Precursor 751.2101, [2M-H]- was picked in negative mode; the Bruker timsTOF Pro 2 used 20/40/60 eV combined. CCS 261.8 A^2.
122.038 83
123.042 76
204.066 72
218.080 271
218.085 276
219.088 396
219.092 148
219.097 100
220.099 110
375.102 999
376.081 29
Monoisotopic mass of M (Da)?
376.1093
Formula:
C18H20N2O5S
Which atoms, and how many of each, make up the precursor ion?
C36H39N4O10S2-
Translate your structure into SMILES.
COc1cc(C(=O)N2CCCC2C(=O)O)ccc1OCc1csc(C)n1
